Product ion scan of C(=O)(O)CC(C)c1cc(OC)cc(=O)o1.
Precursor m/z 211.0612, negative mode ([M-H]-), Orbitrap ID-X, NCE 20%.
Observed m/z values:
167.0707:100[C9H11O3-] 135.0447:30[C8H7O2-] 91.0548:24[C7H7-] 211.0601:18[C10H11O5-] 152.0474:16[C8H8O3-] 151.0395:14[C8H7O3-] 125.0602:3[C7H9O2-] 107.0498:3[C7H7O-]
